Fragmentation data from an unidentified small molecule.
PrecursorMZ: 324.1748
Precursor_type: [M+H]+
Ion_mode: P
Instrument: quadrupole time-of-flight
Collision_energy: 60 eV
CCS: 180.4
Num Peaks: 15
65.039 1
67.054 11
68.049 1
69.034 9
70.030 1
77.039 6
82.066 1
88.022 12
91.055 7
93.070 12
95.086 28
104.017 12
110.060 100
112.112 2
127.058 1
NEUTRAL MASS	323.1667
PRECURSOR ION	C16H26N3O2S+
FRAGMENTS	110.060 C6H8NO+; 104.017 C3H6NOS+; 95.086 C7H11+; 93.070 C7H9+; 88.022 C3H6NS+
FORMULA	C16H25N3O2S
RDBE	6
GROUPS	urea, thioether
SMILES	Cc1nc(CNC(=O)N2CCSC3(CCCCC3)C2)oc1C
